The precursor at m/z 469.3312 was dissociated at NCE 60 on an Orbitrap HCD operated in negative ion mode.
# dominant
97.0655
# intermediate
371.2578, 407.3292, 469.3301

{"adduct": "[M-H]-", "candidate_formulas": "C25H46F4O3 (+0.4 ppm), C31H47FS (+0.5 ppm), C21H45F3N6S (+1.3 ppm), C30H46O4 (-2.4 ppm); 26 CHNOPSFCl formulas within 5 ppm", "formula": "C30H46O4", "smiles": "CC(=CCCC(CO)C1CCC2(C)C3=C(CCC12C)C1(C)CCC(=O)C(C)(C)C1CC3)C(=O)O"}
